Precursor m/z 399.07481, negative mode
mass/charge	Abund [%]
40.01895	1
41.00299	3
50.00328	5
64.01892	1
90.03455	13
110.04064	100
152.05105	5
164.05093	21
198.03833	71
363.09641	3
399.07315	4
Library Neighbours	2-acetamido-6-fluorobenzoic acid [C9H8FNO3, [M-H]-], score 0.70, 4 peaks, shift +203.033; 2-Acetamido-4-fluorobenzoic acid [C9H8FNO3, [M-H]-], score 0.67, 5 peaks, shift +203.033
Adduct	[M+Cl]-
Formula	C18H18F2N2O2S
Fragments	110.04064 C6H5FN-, 90.03455 C6H4N-, 50.00328 C3N-
Smiles	O=C(CCSCCC(=O)Nc1cccc(F)c1)Nc1cccc(F)c1
Instrument	Orbitrap ID-X, MSn scans merged into one pseudo-MS2
Collision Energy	stepped or merged NCE 15/20/40/60
